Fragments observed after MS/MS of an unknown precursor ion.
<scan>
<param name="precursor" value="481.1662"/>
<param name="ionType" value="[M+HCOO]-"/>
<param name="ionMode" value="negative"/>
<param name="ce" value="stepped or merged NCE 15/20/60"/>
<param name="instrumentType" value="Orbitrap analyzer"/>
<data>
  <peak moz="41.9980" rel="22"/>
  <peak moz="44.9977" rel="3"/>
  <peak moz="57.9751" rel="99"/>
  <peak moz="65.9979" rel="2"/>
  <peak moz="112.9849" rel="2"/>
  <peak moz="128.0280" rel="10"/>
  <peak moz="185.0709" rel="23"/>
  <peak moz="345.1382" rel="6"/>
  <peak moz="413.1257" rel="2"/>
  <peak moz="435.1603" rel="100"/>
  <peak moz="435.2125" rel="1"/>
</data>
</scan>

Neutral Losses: CH2O2 (formic acid from the adduct) to 435.1603
Diagnostic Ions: 41.9980 = cyanate
Formula: C22H24N6O2S
Smiles: c1cccc2c(CCNC(=O)c3cc(=O)nc4sc(N5CCCC(C)C5)nn34)c[nH]c12
